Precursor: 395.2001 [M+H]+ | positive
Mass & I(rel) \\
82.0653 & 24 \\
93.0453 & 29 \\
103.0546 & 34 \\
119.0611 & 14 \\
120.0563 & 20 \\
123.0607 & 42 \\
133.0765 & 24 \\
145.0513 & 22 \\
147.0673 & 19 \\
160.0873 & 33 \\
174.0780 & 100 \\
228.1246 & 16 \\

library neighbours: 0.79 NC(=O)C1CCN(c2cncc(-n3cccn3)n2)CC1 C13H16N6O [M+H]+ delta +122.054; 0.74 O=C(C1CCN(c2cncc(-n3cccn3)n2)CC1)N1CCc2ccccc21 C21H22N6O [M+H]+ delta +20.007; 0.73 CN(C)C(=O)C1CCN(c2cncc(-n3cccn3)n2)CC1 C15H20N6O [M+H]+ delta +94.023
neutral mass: 394.1917
candidate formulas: C15H31ClN6O2S (+2.7 ppm), C21H23FN6O (+2.8 ppm), C17H28F6O3 (-3.7 ppm), C20H30F4OS (-6.4 ppm), C14H28FN6O4P (+8.8 ppm); 86 CHNOPSFCl formulas within 10 ppm
formula: C21H23FN6O
fragments: 160.0873 C9H10N3+, 123.0607 C8H8F+, 103.0546 C8H7+
smiles: O=C(NCCc1ccccc1F)C1CCN(c2cncc(-n3cccn3)n2)CC1
instrument: Bruker timsTOF Pro 2
collision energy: 60 eV
ccs: 191.6
